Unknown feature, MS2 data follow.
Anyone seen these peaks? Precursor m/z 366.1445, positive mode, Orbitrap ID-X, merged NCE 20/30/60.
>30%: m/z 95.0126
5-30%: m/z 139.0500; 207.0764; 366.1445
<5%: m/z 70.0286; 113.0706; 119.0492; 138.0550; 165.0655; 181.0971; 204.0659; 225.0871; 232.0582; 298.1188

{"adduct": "[M+H]+", "formula": "C20H19N3O4", "groups": "amide; benzene ring; piperazine; furan", "smiles": "c1cc(C)ccc1-c1cc(C(=O)N2CCN(C(=O)c3ccco3)CC2)no1"}
